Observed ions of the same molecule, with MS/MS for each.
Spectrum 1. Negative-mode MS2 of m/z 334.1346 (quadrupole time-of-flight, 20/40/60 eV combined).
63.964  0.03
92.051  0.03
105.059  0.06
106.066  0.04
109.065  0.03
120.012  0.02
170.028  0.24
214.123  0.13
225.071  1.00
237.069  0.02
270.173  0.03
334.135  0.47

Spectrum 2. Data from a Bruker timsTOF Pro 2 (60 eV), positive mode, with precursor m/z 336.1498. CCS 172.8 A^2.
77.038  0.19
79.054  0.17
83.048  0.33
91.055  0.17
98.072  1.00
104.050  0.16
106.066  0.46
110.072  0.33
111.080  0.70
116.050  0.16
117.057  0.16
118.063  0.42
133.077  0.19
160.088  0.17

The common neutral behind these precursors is 335.1419 from 334.1346 as [M-H]-; 335.1425 from 336.1498 as [M+H]+.
{"formula": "C15H21N5O2S", "fragments": "from the [M-H]- precursor, 225.071 C10H13N2O2S-, 170.028 C7H8NO2S-, 106.066 C7H8N-, 105.059 C7H7N-", "smiles": "CCc1nc(CNc2cccc(S(=O)(=O)NC3CC3)c2C)n[nH]1"}
